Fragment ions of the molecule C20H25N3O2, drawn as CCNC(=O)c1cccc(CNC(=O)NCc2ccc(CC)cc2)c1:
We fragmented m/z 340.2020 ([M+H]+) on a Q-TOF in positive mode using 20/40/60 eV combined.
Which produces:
s, 30-100%: m/z 119.0864
m, 5-30%: m/z 91.0551 / 104.0628 / 117.0706 / 205.0979
w, 0-5%: m/z 103.0550 / 222.1244
